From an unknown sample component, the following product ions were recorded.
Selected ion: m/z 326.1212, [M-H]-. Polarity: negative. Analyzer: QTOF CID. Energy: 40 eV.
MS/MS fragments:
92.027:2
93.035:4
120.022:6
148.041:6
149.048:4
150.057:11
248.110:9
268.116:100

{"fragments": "268.116 C14H16F2NO2-, 149.048 C8H7NO2-, 148.041 C8H6NO2-, 120.022 C7H4O2-", "formula": "C16H19F2NO4", "rdbe": "7", "groups": "carboxylic acid, amide, benzene ring", "smiles": "CN(C(=O)c1ccc(OCC(=O)O)cc1)C1CCC(F)(F)CC1"}
